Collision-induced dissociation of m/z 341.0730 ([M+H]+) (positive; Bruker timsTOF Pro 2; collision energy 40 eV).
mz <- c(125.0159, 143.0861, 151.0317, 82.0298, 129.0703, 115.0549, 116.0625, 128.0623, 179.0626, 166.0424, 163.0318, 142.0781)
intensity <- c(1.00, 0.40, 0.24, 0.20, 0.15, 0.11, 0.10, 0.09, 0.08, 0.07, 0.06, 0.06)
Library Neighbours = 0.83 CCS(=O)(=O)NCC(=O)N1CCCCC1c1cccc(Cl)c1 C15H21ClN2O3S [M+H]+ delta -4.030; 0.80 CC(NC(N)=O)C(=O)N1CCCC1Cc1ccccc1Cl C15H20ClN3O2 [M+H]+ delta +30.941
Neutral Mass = 340.0648
Formula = C15H17ClN2O3S
Precursor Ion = C15H18ClN2O3S+
Name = 2-(3-chlorophenyl)-1-[(1,2-oxazol-3-yl)methanesulfonyl]piperidine
Smiles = O=S(=O)(Cc1ccon1)N1CCCCC1c1cccc(Cl)c1
